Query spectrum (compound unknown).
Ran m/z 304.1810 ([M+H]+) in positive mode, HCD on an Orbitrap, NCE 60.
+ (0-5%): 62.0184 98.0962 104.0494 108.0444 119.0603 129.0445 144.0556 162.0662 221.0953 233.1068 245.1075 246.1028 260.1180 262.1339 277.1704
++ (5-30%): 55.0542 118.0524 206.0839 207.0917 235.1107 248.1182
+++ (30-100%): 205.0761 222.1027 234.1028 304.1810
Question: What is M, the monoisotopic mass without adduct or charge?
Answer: 303.1735
Question: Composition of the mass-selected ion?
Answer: C20H22N3+
Question: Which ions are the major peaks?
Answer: 248.1182 C16H14N3+, 234.1028 C15H12N3+, 222.1027 C14H12N3+, 205.0761 C14H9N2+, 55.0542 C4H7+
Question: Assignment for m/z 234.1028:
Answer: C15H12N3+
Question: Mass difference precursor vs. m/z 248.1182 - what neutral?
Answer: C4H8
Question: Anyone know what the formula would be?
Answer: C20H21N3
Question: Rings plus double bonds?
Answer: 12
Question: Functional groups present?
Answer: aniline nitrogen; benzene ring; piperidine; pyrimidine
Question: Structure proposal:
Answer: CC1CCCCN1c1nc(-c2ccccc2)nc2ccccc12
